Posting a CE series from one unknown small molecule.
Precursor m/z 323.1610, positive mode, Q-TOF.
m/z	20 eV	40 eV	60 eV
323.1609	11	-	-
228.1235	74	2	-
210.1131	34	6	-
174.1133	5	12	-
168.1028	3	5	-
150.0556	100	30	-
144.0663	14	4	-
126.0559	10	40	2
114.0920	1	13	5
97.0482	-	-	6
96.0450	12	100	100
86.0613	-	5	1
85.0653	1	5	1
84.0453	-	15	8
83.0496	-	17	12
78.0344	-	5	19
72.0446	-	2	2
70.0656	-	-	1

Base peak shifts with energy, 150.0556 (C8H8NO2+) first, then 96.0450 (C5H6NO+) at the top of the ramp.
- Identify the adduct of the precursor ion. [M+H]+
- Fragment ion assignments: 228.1235 C11H18NO4+, 210.1131 C11H16NO3+, 174.1133 C8H16NO3+, 150.0556 C8H8NO2+, 144.0663 C6H10NO3+, 126.0559 C6H8NO2+, 114.0920 C6H12NO+, 96.0450 C5H6NO+
- Composition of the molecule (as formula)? C16H22N2O5
- What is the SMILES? O=C(O)CCN(C(=O)CCn1ccccc1=O)C1CCOCC1
- Annotated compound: 3-[N-(oxan-4-yl)-3-(2-oxo-1,2-dihydropyridin-1-yl)propanamido]propanoic acid
